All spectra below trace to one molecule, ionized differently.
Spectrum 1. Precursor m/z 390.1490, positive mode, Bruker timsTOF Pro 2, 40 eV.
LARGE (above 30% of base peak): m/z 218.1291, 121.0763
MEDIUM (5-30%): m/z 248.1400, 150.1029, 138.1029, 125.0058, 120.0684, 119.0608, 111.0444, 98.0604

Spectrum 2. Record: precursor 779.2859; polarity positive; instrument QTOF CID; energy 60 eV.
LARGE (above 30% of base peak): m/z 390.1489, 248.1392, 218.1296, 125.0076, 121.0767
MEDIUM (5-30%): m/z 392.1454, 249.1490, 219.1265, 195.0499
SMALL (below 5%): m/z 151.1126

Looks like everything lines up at 389.1417 from 390.1490 as [M+H]+, 389.1393 from 779.2859 as [2M+H]+ neutral.
Q: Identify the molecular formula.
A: C19H23N3O4S
Q: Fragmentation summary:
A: from the [M+H]+ precursor, 218.1291 C12H16N3O+; 125.0058 C6H5OS+; 121.0763 C7H9N2+; 120.0684 C7H8N2+; 98.0604 C5H8NO+
Q: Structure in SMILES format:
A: O=C(NC1CCc2[nH]ncc2C1)C1(S(=O)(=O)c2ccccc2)CCOCC1
